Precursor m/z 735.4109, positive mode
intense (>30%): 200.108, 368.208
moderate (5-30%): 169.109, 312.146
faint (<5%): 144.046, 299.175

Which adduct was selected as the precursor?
[2M+H]+
Proposed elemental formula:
C20H25N5O2
Fragment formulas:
368.208 C20H26N5O2+, 312.146 C16H18N5O2+, 299.175 C18H23N2O2+, 200.108 C13H14NO+, 169.109 C7H13N4O+
2D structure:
CC(C)(C)c1ccc2cc(C(=O)N3CCOC(Cn4ccnn4)C3)[nH]c2c1
MS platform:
Bruker timsTOF Pro 2
Energy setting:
40 eV
CCS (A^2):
262.3
